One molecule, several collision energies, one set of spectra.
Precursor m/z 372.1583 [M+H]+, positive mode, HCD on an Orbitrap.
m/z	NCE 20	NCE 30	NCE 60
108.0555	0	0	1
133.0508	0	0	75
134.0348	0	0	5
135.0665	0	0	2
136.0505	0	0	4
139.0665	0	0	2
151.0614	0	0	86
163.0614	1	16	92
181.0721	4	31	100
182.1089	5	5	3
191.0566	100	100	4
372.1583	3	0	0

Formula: C17H18FN7O2
Smiles: Cn1ncc2c(=O)n(CC(=O)N3CCN(c4cncc(F)c4)CC3)cnc21
